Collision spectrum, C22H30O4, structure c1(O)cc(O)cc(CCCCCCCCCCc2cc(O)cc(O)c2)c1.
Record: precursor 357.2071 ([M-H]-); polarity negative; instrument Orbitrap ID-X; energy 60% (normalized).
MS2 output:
41.0029 762
81.0341 426
83.0498 63
122.0369 511
123.0446 112
135.0448 340
149.0603 94
231.1744 56
245.1537 82
245.1898 203
271.2052 200
273.1846 80
287.2000 999
297.1841 130
313.2158 112
315.1947 163
